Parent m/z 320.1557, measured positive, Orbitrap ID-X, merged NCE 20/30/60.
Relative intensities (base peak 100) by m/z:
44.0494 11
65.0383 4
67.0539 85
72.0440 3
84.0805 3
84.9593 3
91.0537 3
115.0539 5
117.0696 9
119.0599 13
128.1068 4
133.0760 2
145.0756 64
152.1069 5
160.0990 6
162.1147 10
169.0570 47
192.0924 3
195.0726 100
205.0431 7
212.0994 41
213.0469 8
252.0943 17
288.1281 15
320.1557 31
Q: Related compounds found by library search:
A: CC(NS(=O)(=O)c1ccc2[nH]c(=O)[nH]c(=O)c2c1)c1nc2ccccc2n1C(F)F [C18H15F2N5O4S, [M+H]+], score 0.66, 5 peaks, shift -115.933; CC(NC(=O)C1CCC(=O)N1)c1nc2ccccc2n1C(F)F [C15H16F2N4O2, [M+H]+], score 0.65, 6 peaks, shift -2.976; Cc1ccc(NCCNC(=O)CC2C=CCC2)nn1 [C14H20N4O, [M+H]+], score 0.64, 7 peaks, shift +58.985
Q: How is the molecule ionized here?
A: [M+H]+
Q: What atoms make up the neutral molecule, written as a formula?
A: C17H19F2N3O
Q: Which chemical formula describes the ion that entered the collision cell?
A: C17H20F2N3O+
Q: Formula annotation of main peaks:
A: 195.0726 C10H9F2N2+; 145.0756 C9H9N2+; 67.0539 C5H7+
Q: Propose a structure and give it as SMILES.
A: C1CC=CC1CC(=O)NC(C)c1nc2ccccc2n1C(F)F
